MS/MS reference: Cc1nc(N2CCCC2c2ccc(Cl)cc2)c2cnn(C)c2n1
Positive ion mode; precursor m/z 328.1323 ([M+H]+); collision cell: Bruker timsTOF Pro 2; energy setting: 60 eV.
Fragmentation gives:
80.038 6
89.039 5 C7H5+
102.047 3 C8H6+
115.055 52 C9H7+
120.057 3
125.016 73 C7H6Cl+
127.055 19 C10H7+
128.063 57 C10H8+
129.071 100 C10H9+
130.079 67 C10H10+
137.016 5 C8H6Cl+
147.068 40
149.083 4
175.099 5
176.094 8
188.094 17
CCS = 174.3
